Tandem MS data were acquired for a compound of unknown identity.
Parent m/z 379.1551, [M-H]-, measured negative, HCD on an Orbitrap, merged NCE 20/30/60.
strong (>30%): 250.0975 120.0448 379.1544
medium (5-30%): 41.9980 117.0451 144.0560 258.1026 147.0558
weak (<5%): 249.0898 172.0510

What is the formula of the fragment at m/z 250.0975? C15H12N3O-. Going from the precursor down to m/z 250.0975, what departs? C9H7N. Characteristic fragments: 41.9980 = cyanate. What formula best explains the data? C24H20N4O. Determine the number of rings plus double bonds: 17. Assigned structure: O=C(NC(Cc1c[nH]c2ccccc12)c1nc2ccccc2[nH]1)c1ccccc1.
